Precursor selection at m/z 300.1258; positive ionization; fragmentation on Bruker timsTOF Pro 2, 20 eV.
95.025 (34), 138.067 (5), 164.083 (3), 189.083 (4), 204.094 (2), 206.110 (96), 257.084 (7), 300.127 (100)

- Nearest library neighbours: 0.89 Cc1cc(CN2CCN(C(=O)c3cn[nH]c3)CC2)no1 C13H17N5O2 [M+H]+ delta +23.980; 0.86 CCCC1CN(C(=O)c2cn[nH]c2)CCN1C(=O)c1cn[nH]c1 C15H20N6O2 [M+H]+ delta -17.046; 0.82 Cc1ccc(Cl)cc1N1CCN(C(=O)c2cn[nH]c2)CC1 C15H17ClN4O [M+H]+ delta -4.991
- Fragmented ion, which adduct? [M+H]+
- Neutral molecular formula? C15H14FN5O
- Any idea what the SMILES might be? N#Cc1c(F)cccc1N1CCN(C(=O)c2cc[nH]n2)CC1
